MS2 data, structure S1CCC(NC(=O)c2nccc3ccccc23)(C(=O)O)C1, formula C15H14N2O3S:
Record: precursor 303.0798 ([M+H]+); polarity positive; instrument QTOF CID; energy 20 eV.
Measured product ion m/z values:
# SHORT (below 5%)
102.038 [C4H8NS+],131.017 [C5H7O2S+],146.060,239.064 [C14H11N2S+]
# MEDIUM (5-30%)
155.061 [C10H7N2+],156.045 [C10H6NO+],173.072 [C10H9N2O+],174.056
# TALL (above 30% of base peak)
128.050 [C9H6N+],257.075 [C14H13N2OS+],303.081 [C15H15N2O3S+]
CCS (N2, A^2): 167.0
